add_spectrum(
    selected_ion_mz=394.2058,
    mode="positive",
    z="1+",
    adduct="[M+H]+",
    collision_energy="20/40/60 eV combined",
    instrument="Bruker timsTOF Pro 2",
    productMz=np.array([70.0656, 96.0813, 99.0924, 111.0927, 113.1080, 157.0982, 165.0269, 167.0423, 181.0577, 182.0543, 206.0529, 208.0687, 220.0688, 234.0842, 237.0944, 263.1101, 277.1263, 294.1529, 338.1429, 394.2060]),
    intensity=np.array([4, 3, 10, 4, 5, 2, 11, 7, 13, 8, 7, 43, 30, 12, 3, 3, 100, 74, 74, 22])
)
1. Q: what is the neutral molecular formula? C19H25F2N5O2
2. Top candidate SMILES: CN1CCN(c2ncnc3cc(F)c(F)cc23)C(CNC(=O)OC(C)(C)C)C1
